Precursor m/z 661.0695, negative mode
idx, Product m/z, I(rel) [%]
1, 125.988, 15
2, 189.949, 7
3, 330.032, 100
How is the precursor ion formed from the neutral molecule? [2M-H]-. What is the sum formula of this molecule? C12H14ClN3O4S. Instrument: Bruker timsTOF Pro 2. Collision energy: 20/40/60 eV combined. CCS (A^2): 224.1.
